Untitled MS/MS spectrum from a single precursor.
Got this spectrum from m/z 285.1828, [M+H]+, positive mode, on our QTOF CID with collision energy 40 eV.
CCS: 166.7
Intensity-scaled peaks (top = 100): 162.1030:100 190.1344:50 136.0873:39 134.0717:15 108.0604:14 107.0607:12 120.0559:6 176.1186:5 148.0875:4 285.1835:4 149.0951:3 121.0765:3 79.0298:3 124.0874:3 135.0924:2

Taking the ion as [M+H]+, the neutral mass is 285.1828 - 1.0073 = 284.1755 Da.
14 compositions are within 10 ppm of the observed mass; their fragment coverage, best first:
C12H21FN6O -2.0 ppm, 93%
C15H20N6 +2.0 ppm, 93%
C12H24N6S -9.8 ppm, 93%
C14H25ClN4 -4.4 ppm, 24%
C9H22F2N6O2 -6.0 ppm, 22%
Candidate C15H20N6 preferred (+2.0 ppm, RDBE 9); candidates such as C12H24N6S achieve the same coverage only with more heteroatom kinds.
Key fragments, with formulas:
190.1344 C11H16N3+, loss of C4H5N3
176.1186 C10H14N3+, loss of C5H7N3
162.1030 C9H12N3+, loss of C6H9N3
136.0873 C7H10N3+, loss of C8H11N3
134.0717 C7H8N3+, loss of C8H13N3
120.0559 C6H6N3+, loss of C9H15N3
107.0607 C6H7N2+, loss of C9H14N4
These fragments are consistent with N-[1-(2,6-dimethylpyrimidin-4-yl)piperidin-3-yl]pyrazin-2-amine, C15H20N6 (n1c(C)cc(N2CCCC(Nc3cnccn3)C2)nc1C).
